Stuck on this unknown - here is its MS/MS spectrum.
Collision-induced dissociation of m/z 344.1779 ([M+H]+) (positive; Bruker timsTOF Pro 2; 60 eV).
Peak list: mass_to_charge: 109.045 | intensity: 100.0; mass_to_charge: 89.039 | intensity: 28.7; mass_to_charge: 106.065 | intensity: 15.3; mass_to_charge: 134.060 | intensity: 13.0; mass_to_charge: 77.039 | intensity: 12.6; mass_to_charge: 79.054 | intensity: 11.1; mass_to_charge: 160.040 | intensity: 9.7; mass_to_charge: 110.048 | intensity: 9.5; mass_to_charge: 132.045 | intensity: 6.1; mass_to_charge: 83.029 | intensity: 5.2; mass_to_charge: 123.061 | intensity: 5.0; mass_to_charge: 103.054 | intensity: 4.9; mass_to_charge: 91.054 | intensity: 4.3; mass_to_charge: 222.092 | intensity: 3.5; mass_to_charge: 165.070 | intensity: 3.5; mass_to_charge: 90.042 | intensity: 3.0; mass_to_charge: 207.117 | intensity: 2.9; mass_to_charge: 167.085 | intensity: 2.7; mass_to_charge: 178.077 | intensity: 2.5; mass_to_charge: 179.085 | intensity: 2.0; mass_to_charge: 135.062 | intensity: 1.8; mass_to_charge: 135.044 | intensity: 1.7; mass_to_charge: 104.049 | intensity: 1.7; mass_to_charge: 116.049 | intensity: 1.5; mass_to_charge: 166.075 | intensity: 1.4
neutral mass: 343.1696
precursor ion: C19H23FN3O2+
diagnostic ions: 109.045 = fluorobenzyl, 91.054 = benzyl/tropylium, 77.039 = phenyl
formula: C19H22FN3O2
groups: amide, urea, benzene ring, aryl fluoride
smiles: C(=O)(NCc1cccc(C(N)=O)c1)NCC(C)(C)c1ccc(F)cc1
